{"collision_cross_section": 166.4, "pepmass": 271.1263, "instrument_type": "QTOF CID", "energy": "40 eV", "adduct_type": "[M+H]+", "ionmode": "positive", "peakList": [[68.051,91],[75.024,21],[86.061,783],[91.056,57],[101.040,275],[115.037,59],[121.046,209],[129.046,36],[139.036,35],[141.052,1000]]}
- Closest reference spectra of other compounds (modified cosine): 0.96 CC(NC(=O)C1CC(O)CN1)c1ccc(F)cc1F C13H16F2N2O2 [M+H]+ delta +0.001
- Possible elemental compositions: C6H16F2N8S (+1.3 ppm), C13H16F2N2O2 (+3.8 ppm), C8H17ClF2N6 (+7.0 ppm), C12H18N2O5 (-9.4 ppm), C8H14F4N6 (-9.6 ppm); 22 CHNOPSFCl formulas within 10 ppm
- Write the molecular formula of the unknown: C13H16F2N2O2
- SMILES: CC(NC(=O)C1CC(O)CN1)c1ccc(F)c(F)c1
